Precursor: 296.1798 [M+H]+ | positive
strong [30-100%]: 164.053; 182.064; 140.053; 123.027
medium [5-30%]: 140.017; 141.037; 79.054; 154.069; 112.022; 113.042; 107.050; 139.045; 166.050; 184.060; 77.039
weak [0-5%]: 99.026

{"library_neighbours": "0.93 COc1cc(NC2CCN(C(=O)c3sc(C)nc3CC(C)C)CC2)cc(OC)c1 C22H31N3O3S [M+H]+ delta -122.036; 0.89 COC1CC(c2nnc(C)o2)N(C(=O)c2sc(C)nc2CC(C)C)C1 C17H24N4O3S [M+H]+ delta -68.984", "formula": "C15H25N3OS", "fragments": "182.064 C9H12NOS+; 164.053 C9H10NS+; 154.069 C8H12NS+; 140.053 C7H10NS+; 140.017 C6H6NOS+; 123.027 C7H7S+; 112.022 C5H6NS+; 79.054 C6H7+", "rdbe": "5", "groups": "amide; secondary amine; pyrrolidine; thiazole", "smiles": "CNCC1CCN(C(=O)c2sc(C)nc2CC(C)C)C1", "instrument": "Bruker timsTOF Pro 2", "collision_energy": "40 eV", "ccs": "171.7"}
